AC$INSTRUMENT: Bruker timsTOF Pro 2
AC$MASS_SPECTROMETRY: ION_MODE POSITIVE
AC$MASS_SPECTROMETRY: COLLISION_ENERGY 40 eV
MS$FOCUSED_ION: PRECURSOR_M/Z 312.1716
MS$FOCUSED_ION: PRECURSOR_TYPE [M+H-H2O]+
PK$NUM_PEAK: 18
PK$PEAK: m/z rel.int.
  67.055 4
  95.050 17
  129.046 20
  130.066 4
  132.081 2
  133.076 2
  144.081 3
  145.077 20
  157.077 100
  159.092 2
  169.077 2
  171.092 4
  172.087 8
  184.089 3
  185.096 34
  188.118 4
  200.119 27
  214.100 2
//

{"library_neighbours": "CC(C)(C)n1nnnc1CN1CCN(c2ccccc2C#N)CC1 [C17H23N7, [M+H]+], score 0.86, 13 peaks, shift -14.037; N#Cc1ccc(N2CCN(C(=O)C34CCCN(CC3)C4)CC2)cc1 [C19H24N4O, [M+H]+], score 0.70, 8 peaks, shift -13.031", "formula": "C18H23N3O3", "precursor_ion": "C18H22N3O2+", "fragments": "200.119 C12H14N3+, 188.118 C11H14N3+, 172.087 C10H10N3+, 157.077 C10H9N2+, 145.077 C9H9N2+, 129.046 C8H5N2+, 95.050 C6H7O+, 67.055 C5H7+", "smiles": "COC(=O)c1cccn2cc(CN3CCOCC3C3CCC3)nc12"}
